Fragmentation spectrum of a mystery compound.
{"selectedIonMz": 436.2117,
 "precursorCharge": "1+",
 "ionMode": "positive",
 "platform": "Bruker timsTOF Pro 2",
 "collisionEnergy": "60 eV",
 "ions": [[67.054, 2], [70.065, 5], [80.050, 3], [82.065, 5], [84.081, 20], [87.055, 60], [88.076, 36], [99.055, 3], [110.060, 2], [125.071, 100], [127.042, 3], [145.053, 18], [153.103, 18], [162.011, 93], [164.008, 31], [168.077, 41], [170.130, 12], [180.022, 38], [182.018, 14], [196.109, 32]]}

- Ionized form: [M+H]+
- Neutral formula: C21H30ClN5O3
- Candidate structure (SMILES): C1CN(C(=O)NCC(c2ccc(Cl)cc2)N2CCOCC2)CCC1N1CCNC1=O
- Annotated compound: N-[2-(4-chlorophenyl)-2-(morpholin-4-yl)ethyl]-4-(2-oxoimidazolidin-1-yl)piperidine-1-carboxamide
